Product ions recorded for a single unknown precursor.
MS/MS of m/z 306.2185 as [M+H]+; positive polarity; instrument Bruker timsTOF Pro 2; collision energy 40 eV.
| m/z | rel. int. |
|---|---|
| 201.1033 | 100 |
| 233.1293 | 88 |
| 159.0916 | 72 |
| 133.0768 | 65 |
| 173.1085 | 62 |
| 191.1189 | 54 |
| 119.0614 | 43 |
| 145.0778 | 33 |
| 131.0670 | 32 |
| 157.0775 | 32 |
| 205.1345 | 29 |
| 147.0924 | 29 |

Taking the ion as [M+H]+, the neutral mass is 306.2185 - 1.0073 = 305.2112 Da.
Candidate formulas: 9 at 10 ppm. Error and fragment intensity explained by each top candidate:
C10H27N9S +0.7 ppm, 19%
C17H27N3O2 +2.9 ppm, 74%
C12H28ClN7 +5.7 ppm, 48%
C10H24FN9O +8.0 ppm, 67%
Fragment-based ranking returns C17H27N3O2; error = +2.9 ppm, RDBE = 6.
Fragments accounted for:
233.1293 C13H17N2O2+, loss of diethylamine (C4H11N)
201.1033 C12H13N2O+, loss of C5H15NO
191.1189 C11H15N2O+, loss of C6H13NO
173.1085 C11H13N2+, loss of C6H15NO2
159.0916 C10H11N2+, loss of C7H17NO2
157.0775 C10H9N2+, loss of C7H19NO2
145.0778 C9H9N2+, loss of C8H19NO2
133.0768 C8H9N2+, loss of C9H19NO2
119.0614 C7H7N2+, loss of C10H21NO2
Cleaved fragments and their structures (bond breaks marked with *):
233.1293 *C(=O)C1C2CCC1(c1ccnn1CCOC)C2
201.1033 *CCn1nccc1C12CCC(C1)C2C(*)=O
173.1085 *CCn1nccc1C12CCC(C1)C2*
159.0916 *Cn1nccc1C12CCC(C1)C2*
Everything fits CCN(CC)C(=O)C1C2CCC1(c1ccnn1CCOC)C2, a C17H27N3O2 molecule.
